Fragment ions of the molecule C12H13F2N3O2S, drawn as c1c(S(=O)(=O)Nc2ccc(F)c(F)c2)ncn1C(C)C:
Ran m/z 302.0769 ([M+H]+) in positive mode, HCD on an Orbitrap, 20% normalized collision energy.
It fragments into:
62.0184,0.064
111.0916,0.122 <C6H11N2+>
129.0384,0.109
191.0485,1.000
260.0300,0.049 <C9H8F2N3O2S+>
302.0771,0.526 <C12H14F2N3O2S+>
